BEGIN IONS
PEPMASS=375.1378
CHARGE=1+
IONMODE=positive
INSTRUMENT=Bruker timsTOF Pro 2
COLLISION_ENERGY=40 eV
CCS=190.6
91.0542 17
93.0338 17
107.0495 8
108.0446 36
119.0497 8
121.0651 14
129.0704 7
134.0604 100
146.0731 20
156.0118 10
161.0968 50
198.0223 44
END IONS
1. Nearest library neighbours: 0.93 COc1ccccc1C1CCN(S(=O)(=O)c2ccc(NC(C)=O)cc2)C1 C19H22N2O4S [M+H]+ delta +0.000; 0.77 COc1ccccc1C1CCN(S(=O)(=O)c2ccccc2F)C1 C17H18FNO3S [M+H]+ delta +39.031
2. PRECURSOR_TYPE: [M+H]+
3. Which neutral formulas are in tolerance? C19H22N2O4S (+1.3 ppm), C14H29Cl2N2O3P (+3.3 ppm), C15H21F2N4O3P (-3.8 ppm), C20H23O5P (+5.9 ppm), C19H25ClF2OS (+6.0 ppm); 114 CHNOPSFCl formulas within 10 ppm
4. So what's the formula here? C19H22N2O4S
5. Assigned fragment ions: 198.0223 C8H8NO3S+; 161.0968 C11H13O+; 146.0731 C10H10O+; 134.0604 C8H8NO+; 91.0542 C7H7+
6. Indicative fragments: 91.0542 = benzyl/tropylium
7. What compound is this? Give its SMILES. COc1ccc(C2CCN(S(=O)(=O)c3ccc(NC(C)=O)cc3)C2)cc1
8. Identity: N-(4-{[3-(4-methoxyphenyl)pyrrolidin-1-yl]sulfonyl}phenyl)acetamide
